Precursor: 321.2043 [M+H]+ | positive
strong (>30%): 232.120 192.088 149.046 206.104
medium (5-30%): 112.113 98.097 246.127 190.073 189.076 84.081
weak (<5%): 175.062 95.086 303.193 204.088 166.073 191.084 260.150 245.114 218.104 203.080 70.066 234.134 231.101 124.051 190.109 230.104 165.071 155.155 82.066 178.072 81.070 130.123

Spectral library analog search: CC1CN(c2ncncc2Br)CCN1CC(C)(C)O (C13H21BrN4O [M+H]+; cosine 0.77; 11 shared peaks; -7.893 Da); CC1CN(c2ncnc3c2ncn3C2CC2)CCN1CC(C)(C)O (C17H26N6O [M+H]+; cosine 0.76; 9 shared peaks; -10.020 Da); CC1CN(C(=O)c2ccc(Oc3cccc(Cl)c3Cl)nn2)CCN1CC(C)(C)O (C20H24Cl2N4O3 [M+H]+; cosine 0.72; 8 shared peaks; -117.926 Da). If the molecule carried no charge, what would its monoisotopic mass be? 320.1961. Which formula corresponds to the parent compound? C15H24N6O2. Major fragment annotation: 232.120 C11H14N5O+, 206.104 C9H12N5O+, 192.088 C8H10N5O+, 190.073 C8H8N5O+, 189.076 C9H9N4O+, 149.046 C6H5N4O+, 112.113 C7H14N+, 98.097 C6H12N+. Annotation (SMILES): CC1CN(CC(C)(C)O)CCN1c1nc2c(cnn2C)c(=O)[nH]1. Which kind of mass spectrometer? Bruker timsTOF Pro 2. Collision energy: 40 eV.
